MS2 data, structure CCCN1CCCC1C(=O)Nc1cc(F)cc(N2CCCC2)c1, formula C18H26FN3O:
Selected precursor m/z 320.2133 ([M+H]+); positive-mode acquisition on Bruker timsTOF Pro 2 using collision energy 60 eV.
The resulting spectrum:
68.0497 3
70.0651 58
84.0810 5
112.1123 100
